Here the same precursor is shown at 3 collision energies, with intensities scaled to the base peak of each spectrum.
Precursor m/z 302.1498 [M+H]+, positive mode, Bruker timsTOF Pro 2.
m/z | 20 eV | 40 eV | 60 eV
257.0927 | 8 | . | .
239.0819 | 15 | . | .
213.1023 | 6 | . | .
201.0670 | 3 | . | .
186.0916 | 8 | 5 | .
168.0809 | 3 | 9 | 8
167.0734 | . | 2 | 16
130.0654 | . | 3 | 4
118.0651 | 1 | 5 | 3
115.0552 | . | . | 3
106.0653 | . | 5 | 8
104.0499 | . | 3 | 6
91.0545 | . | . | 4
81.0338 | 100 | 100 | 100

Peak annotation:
239.0819 C14H11N2O2+, 167.0734 C12H9N+, 81.0338 C5H5O+
Provide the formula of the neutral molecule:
C16H19N3O3
Connectivity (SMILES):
CCNC(=O)NC(=O)CN(Cc1ccco1)c1ccccc1
Record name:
3-ethyl-1-(2-{[(furan-2-yl)methyl](phenyl)amino}acetyl)urea
